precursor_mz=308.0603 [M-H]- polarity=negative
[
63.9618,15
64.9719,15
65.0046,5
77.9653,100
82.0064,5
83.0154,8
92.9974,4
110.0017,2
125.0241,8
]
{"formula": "C14H15NO5S", "smiles": "COC(=O)c1ccc(S(=O)(=O)NCc2ccccc2C)o1", "instrument": "Bruker timsTOF Pro 2", "collision_energy": "60 eV", "ccs": "170.5"}
